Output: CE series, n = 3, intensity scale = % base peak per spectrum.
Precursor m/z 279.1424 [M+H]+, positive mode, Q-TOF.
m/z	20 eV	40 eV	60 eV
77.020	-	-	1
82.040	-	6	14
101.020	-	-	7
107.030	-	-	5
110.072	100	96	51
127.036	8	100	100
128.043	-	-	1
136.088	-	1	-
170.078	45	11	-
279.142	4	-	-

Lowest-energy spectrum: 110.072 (C5H8N3+) on top. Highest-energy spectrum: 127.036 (C7H5F2+) on top.
FORMULA	C14H16F2N4
SMILES	CC(NCc1c(F)cccc1F)c1nnc2n1CCC2
NAME	[(2,6-difluorophenyl)methyl](1-{5H,6H,7H-pyrrolo[2,1-c][1,2,4]triazol-3-yl}ethyl)amine
